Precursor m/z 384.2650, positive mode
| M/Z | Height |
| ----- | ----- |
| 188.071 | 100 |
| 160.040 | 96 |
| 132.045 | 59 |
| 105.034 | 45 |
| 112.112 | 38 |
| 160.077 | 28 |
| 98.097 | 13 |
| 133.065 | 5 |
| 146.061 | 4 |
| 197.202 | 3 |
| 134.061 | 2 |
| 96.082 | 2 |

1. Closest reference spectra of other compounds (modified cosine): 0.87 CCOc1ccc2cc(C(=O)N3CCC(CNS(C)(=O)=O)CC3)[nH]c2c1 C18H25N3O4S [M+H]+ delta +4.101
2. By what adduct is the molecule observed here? [M+H]+
3. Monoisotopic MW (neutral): 383.2573
4. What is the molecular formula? C23H33N3O2
5. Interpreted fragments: 188.071 C11H10NO2+; 160.040 C9H6NO2+; 132.045 C8H6NO+; 112.112 C7H14N+; 105.034 C7H5O+
6. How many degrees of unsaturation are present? 9
7. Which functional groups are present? amide; tertiary amine; benzene ring; indole; piperidine
8. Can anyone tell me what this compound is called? 2-{3-[(azepan-1-yl)methyl]piperidine-1-carbonyl}-6-ethoxy-1H-indole
9. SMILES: CCOc1ccc2cc(C(=O)N3CCCC(CN4CCCCCC4)C3)[nH]c2c1
10. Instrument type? Bruker timsTOF Pro 2
11. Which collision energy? 60 eV
12. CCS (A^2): 200.7
